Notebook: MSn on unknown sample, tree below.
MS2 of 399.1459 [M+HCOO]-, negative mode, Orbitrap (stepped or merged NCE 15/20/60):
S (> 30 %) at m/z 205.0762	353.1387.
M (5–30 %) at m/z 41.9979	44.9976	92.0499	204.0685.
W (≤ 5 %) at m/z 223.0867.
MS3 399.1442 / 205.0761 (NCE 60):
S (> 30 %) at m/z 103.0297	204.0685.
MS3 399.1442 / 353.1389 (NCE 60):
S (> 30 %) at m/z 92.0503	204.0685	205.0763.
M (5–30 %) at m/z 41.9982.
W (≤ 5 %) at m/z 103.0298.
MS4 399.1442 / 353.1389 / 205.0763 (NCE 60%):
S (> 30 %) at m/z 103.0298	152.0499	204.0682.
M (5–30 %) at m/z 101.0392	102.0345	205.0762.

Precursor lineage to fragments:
C23H19N4O3-, minus C9H10N2O3 gives C14H9N2-
C23H19N4O3-, minus CH2O2 gives C22H17N4O-, minus C8H8N2O gives C14H9N2-
1. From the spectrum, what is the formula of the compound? C22H18N4O
2. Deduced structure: O=C(NCCc1ccncc1)c1cc(-c2ccccn2)nc2ccccc12
